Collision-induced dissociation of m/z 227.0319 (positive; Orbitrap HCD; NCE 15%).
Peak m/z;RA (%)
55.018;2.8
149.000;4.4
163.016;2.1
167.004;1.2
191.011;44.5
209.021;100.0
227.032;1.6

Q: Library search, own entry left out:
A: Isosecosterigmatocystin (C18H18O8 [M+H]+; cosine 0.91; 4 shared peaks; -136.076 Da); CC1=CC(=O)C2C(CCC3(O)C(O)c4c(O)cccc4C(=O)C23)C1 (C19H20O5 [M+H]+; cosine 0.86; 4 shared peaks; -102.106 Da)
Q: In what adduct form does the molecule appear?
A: [M+H]+
Q: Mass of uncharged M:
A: 226.0242
Q: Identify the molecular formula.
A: C6H11O7P
Q: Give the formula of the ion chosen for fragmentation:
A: C6H12O7P+
Q: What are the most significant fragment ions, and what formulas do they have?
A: 209.021 C6H10O6P+, 191.011 C6H8O5P+, 149.000 C4H6O4P+
Q: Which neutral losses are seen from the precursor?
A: H2O (water) to 209.021; H4O2 (two waters) to 191.011
Q: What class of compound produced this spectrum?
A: Carboxylic acids and derivatives / Dicarboxylic acids and derivatives
Q: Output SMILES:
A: O=C(O)CCC(CP(=O)(O)O)C(=O)O
